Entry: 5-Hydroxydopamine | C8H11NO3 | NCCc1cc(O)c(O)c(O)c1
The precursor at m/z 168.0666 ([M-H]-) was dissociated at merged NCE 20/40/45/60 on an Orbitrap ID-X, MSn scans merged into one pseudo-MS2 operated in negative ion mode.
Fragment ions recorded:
peak_list <- data.frame(productMz = c(109.030, 137.024, 138.032, 139.040, 168.066),
  abundance = c(4, 3, 47, 3, 100),
  annotation = c("C6H5O2-", "C7H5O3-", "C7H6O3-", "C7H7O3-", NA))
